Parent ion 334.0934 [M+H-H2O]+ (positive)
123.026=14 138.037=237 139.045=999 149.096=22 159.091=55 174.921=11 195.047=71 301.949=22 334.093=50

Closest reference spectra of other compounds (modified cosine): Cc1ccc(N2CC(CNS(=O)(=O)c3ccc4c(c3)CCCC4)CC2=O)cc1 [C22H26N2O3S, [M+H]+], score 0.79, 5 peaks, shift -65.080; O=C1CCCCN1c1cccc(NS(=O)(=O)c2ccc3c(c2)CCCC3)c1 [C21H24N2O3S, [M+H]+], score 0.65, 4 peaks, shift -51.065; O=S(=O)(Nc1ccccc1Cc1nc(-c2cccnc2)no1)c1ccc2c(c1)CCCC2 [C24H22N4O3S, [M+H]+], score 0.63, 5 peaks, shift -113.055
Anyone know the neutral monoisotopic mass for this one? 351.0963
Which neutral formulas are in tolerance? C10H23Cl2N3O6 (+0.8 ppm), C17H21NO3S2 (+1.1 ppm), C13H17F3N3O3P (+2.1 ppm), C12H22ClF3NO3P (-3.1 ppm), C12H13F4N5O3 (+3.5 ppm); 47 CHNOPSFCl formulas within 5 ppm
Composition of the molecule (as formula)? C17H21NO3S2
Q: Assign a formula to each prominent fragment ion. 195.047 C10H11O2S+; 139.045 C7H9NS+; 138.037 C7H8NS+
Identify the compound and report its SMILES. CC(O)(CNS(=O)(=O)c1ccc2c(c1)CCCC2)c1cccs1
MS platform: Orbitrap ID-X
CE: NCE 20
